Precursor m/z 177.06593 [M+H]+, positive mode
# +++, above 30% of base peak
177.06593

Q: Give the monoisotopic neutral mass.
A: 176.0586
Q: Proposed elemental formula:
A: C9H8N2O2
Q: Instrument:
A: Orbitrap ID-X
Q: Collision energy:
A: NCE 20
